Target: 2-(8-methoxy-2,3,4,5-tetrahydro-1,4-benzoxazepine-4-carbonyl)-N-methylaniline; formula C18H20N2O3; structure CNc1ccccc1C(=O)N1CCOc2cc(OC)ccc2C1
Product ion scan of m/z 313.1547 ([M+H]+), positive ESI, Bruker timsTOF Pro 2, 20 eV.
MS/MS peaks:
177.103 <100> C10H13N2O+
134.060 <38> C8H8NO+
175.087 <10> C10H11N2O+
189.103 <8> C11H13N2O+
313.155 <7> C18H21N2O3+
120.081 <2> C8H10N+
206.081 <2> C11H12NO3+
Collision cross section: 167.0
